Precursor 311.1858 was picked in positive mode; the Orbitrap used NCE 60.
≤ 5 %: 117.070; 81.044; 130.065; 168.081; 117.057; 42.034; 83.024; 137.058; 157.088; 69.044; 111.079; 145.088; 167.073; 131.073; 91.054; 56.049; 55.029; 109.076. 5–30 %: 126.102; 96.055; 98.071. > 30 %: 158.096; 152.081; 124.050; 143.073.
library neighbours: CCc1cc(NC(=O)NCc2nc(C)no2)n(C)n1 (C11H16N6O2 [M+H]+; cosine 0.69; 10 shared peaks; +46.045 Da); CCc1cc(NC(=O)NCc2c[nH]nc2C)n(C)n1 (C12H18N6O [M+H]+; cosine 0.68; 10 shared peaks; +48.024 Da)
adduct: [M+H]+
formula: C18H22N4O
fragments: 158.096 C11H12N+, 152.081 C7H10N3O+, 124.050 C5H6N3O+
smiles: CCc1cc(NC(=O)C(C)c2cn(C)c3ccccc23)n(C)n1
